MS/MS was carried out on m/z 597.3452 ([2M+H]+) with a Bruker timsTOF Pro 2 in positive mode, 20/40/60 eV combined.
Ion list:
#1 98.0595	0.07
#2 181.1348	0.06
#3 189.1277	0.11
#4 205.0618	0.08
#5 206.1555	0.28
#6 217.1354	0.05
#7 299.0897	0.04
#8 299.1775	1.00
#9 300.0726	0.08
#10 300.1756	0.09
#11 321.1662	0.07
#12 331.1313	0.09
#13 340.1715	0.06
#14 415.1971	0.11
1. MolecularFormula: C18H22N2O2
2. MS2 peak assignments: 206.1555 C13H20NO+, 189.1277 C13H17O+, 98.0595 C5H8NO+
3. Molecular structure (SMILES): C(c1cccc(OC)c1)C1CCN(C(=O)c2ccc[nH]2)CC1
4. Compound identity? 4-[(3-methoxyphenyl)methyl]-1-(1H-pyrrole-2-carbonyl)piperidine
